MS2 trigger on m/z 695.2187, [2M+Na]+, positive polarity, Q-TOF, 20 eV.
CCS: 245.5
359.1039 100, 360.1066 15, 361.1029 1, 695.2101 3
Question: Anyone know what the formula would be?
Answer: C16H20N2O4S
